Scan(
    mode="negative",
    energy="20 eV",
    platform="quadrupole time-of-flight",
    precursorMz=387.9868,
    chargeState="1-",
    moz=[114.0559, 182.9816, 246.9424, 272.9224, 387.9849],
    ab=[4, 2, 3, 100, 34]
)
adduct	[M-H]-
neutral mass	388.9933
formula	C14H16BrNO5S
smiles	O=C(O)C1CCN(C(=O)CS(=O)(=O)Cc2ccc(Br)cc2)C1
